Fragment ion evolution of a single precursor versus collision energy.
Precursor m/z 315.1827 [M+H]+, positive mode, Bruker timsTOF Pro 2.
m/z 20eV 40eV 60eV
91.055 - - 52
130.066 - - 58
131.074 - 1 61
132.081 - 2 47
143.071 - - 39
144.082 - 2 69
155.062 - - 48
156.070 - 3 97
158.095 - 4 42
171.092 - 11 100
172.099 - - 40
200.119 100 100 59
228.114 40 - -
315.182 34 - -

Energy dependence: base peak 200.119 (C12H14N3+) at low CE -> 171.092 (C11H11N2+) at high CE.
Fragments: 228.114 C13H14N3O+, 200.119 C12H14N3+, 171.092 C11H11N2+, 156.070 C10H8N2+, 155.062 C10H7N2+, 91.055 C7H7+
Formula: C17H22N4O2
Smiles: n1(-c2ccc(C)cc2)nc(NCC(=O)N2CCOCC2)cc1C
